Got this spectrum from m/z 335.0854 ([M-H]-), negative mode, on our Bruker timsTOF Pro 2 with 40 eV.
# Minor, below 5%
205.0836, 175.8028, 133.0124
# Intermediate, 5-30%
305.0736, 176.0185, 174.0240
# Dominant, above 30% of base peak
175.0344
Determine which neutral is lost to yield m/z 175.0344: C10H8O2
Top-ranked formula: C19H16N2O2S
What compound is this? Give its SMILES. O=C(Nc1nc(-c2ccccc2)cs1)C1OCCc2ccccc21
